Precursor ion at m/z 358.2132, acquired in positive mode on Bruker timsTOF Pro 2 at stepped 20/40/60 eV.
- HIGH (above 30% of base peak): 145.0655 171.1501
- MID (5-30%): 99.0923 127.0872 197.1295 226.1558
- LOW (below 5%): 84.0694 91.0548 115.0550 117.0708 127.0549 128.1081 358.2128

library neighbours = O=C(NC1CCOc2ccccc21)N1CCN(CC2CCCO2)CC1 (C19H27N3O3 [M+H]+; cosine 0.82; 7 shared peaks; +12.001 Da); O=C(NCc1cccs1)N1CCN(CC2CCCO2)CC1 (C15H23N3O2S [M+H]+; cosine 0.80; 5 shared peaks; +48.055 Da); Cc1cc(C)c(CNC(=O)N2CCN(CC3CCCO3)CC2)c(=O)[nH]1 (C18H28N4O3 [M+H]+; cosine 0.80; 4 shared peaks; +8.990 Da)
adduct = [M+H]+
formula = C20H27N3O3
precursor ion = C20H28N3O3+
smiles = Cc1c(CNC(=O)N2CCN(CC3CCOC3)CC2)oc2ccccc12
